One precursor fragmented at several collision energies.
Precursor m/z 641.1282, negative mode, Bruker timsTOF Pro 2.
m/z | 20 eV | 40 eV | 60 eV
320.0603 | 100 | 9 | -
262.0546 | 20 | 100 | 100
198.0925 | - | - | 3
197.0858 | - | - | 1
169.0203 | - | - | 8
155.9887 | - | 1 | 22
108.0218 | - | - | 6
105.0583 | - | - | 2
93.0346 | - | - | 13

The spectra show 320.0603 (C15H14NO5S-) as the strongest signal at low energy, with 262.0546 (C13H12NO3S-) taking its place at high energy.
adduct: [2M-H]-
fragments: 320.0603 C15H14NO5S-; 262.0546 C13H12NO3S-; 155.9887 C6H4O3S-; 93.0346 C6H5O-
formula: C15H15NO5S
smiles: Cc1cccc(NS(=O)(=O)c2ccc(OCC(=O)O)cc2)c1
